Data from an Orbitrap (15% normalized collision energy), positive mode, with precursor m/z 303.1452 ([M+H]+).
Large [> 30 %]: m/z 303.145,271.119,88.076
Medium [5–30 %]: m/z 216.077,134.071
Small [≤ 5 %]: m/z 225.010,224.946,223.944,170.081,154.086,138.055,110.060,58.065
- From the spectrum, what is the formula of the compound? C15H18N4O3
- Translate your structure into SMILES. COCCN1CC(C(=O)Nc2ccc3[nH]ncc3c2)CC1=O
